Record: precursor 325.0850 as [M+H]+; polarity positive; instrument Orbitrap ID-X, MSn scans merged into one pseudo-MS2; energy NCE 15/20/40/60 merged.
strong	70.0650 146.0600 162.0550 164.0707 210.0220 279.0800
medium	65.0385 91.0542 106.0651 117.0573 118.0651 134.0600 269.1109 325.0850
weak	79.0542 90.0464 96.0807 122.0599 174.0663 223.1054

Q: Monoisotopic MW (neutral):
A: 324.0780
Q: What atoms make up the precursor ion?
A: C14H17N2O5S+
Q: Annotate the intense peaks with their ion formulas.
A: 279.0800 C13H15N2O3S+; 210.0220 C9H8NO3S+; 146.0600 C9H8NO+; 134.0600 C8H8NO+; 118.0651 C8H8N+; 117.0573 C8H7N+; 91.0542 C7H7+; 70.0650 C4H8N+
Q: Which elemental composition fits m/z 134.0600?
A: C8H8NO+
Q: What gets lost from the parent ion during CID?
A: CH2O2 (formic acid (or H2O + CO)) to 279.0800
Q: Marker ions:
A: 91.0542 = benzyl/tropylium, 70.0650 = pyrrolinium (proline/pyrrolidine immonium)
Q: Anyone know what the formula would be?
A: C14H16N2O5S
Q: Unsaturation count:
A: 8
Q: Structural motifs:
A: carboxylic acid; lactam; sulfonamide; benzene ring; pyrrolidine
Q: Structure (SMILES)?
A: CN1C(=O)Cc2cc(S(=O)(=O)N3CCCC3C(=O)O)ccc21
